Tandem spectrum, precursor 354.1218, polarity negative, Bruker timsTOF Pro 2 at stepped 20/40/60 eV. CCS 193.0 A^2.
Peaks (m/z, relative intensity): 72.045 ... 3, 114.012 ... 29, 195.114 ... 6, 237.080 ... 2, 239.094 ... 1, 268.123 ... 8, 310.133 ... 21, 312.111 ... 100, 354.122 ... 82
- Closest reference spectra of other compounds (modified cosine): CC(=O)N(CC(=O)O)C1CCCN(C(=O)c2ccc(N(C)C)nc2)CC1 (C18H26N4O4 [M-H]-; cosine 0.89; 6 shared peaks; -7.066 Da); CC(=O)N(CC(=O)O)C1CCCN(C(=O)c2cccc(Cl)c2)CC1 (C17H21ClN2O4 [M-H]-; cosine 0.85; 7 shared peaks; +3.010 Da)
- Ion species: [M-H]-
- Formula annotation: C16H22ClN3O4
- Product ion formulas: 312.111 C14H19ClN3O3-; 310.133 C15H21ClN3O2-; 268.123 C13H19ClN3O-; 195.114 C10H15N2O2-; 114.012 C5H5ClN-
- Connectivity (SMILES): n1(C)cc(Cl)cc1C(=O)N1CCCC(N(CC(=O)O)C(C)=O)CC1
